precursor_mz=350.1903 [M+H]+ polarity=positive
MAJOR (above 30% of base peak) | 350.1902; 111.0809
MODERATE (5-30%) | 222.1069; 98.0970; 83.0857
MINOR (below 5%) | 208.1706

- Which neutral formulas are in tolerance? C18H27N3O2S (+1.8 ppm), C13H22F3N7O (-2.2 ppm), C9H26F2N7O3P (+7.9 ppm); 40 CHNOPSFCl formulas within 10 ppm
- State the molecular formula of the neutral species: C18H27N3O2S
- Best-matching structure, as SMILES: Cc1nscc1C(=O)NC1CCCCN(C(=O)C2(C(C)C)CC2)C1
- Instrument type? Bruker timsTOF Pro 2
- Which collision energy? 20 eV
- CCS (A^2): 186.3
